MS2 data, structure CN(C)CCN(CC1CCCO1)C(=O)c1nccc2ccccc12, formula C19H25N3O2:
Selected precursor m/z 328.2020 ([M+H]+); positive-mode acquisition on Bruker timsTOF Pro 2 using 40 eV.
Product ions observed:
strong (>30%): 283.1445 [C17H19N2O2+] 199.0873 [C12H11N2O+] 128.0503 [C9H6N+]
medium (5-30%): 155.0613 [C10H7N2+] 85.0652 [C5H9O+] 72.0812 [C4H10N+]
weak (<5%): 213.1027 [C13H13N2O+] 156.0454 [C10H6NO+]
Ion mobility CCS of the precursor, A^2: 179.2
